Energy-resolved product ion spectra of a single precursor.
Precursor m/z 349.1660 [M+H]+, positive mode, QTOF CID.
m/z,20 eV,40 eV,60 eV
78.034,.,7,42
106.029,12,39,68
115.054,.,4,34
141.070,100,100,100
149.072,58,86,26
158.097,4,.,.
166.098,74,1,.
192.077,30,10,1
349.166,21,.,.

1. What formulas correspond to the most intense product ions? 192.077 C9H10N3O2+; 166.098 C8H12N3O+; 149.072 C8H9N2O+; 141.070 C11H9+; 106.029 C6H4NO+; 78.034 C5H4N+
2. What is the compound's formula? C20H20N4O2
3. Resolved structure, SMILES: C(=O)(NCCNC(=O)c1cccnc1)NCc1ccc2ccccc2c1
